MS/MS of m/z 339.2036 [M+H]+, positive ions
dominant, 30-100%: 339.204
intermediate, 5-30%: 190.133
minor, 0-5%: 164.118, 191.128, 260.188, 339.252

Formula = C17H22N8
Fragments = 191.128 C10H15N4+, 190.133 C11H16N3+
Name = 2,4,5-trimethyl-6-(4-{5-methyl-[1,2,4]triazolo[1,5-a]pyrimidin-7-yl}piperazin-1-yl)pyrimidine
Smiles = Cc1cc(N2CCN(c3nc(C)nc(C)c3C)CC2)n2ncnc2n1
Instrument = Orbitrap ID-X
Collision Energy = NCE 20
